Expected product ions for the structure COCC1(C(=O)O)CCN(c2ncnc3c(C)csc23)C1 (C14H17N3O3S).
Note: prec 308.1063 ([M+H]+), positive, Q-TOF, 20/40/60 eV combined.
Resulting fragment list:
124.022 (3), 149.017 (5, C7H5N2S+), 150.025 (3, C7H6N2S+), 151.033 (9, C7H7N2S+), 166.044 (4, C7H8N3S+), 178.044 (34, C8H8N3S+), 180.041 (2), 189.048 (2, C10H9N2S+), 204.060 (4, C10H10N3S+), 216.060 (3, C11H10N3S+), 218.075 (3, C11H12N3S+), 232.091 (52, C12H14N3S+), 234.089 (3), 262.065 (4, C12H12N3O2S+), 308.107 (100, C14H18N3O3S+)
